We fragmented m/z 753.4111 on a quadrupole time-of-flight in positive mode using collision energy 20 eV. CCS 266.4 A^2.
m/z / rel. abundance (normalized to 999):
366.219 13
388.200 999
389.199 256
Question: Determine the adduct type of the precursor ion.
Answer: [2M+Na]+
Question: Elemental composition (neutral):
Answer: C22H27N3O2
